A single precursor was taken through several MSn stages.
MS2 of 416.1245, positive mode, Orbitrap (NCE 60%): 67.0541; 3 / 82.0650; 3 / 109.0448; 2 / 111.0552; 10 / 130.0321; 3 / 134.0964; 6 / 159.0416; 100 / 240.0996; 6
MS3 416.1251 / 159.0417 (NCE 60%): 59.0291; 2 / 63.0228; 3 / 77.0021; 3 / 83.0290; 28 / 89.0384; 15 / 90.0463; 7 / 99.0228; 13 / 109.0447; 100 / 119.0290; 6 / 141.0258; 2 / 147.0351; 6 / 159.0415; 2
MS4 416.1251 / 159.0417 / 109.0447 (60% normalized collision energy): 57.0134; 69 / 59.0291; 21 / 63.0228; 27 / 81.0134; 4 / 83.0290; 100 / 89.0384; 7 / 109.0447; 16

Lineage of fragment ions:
C18H21F3N3O3S+, minus C10H15N3O3S gives C8H6F3+, minus CF2 gives C7H6F+
1. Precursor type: [M+H]+
2. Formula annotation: C18H20F3N3O3S
3. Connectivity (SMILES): c1(C(F)(F)F)cccc(CS(=O)(=O)N2CCC(COc3ccc(C)nn3)C2)c1
